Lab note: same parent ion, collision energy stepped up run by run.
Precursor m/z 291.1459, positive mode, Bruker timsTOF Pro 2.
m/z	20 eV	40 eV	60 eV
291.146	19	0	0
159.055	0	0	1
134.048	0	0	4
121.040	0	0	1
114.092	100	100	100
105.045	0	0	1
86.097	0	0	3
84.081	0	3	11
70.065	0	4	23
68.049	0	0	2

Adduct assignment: [M+H]+
Write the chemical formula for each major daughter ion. 114.092 C6H12NO+, 84.081 C5H10N+, 70.065 C4H8N+
Identify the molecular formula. C14H18N4O3
Deduced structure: CC(C(=O)Nc1ccc2[nH]c(=O)[nH]c2c1)N1CCOCC1
Common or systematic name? 2-(morpholin-4-yl)-N-(2-oxo-2,3-dihydro-1H-1,3-benzodiazol-5-yl)propanamide
